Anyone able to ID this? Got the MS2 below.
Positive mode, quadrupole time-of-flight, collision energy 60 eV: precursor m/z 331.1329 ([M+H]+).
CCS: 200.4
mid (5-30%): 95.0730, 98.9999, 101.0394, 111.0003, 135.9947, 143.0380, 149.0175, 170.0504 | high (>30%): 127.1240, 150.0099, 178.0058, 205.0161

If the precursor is [M+H]+, then M = 331.1329 - 1.0073 = 330.1256 Da.
Considering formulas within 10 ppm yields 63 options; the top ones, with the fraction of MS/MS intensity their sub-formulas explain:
C17H19ClN4O +2.7 ppm, 100%
C16H19N4O2P +3.2 ppm, 100%
C15H15FN6O2 +4.8 ppm, 97%
No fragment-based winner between C17H19ClN4O and C16H19N4O2P; C17H19ClN4O is assigned (+2.7 ppm, RDBE 10).
Fragment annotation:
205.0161 C10H6ClN2O+, loss of C7H14N2
127.1240 C7H15N2+, loss of C10H5ClN2O
111.0003 C6H4Cl+, loss of C11H16N4O
95.0730 C6H9N+, loss of C11H11ClN3O
Pieces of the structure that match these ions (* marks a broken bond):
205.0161 *C(=O)c1c[nH]nc1-c1ccccc1Cl
127.1240 *N1CCC2(CC1)CNC2
111.0003 *c1ccccc1Cl
Structure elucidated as O=C(c1c[nH]nc1-c1ccccc1Cl)N1CCC2(CC1)CNC2; its formula is C17H19ClN4O.
